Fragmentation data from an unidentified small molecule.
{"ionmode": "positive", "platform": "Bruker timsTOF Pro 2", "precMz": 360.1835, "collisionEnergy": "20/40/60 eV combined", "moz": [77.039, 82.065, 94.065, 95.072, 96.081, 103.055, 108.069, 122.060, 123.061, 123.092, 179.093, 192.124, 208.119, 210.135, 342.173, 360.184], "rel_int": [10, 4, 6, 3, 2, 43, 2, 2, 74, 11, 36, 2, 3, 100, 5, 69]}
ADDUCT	[M+H]+
FORMULA	C18H22FN5O2
SMILES	n1c(C2CCN(C(=O)C(C)c3ccccc3F)CC2)n[nH]c1C(=O)NC
